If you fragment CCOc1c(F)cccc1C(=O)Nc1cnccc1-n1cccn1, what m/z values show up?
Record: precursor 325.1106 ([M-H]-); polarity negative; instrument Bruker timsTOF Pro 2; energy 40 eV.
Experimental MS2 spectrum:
67.0302  119, 75.0245  53, 91.0193  23, 95.0304  264, 111.0253  973, 118.0414  33,
131.0479  88, 132.0566  1000, 134.0349  76, 157.0518  79, 158.0359  45, 159.0671  247,
185.0465  184, 185.0592  29, 229.0410  331, 252.0586  342, 268.0558  60, 279.0683  94,
295.0648  41, 297.0799  170
Ion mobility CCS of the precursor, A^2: 172.8
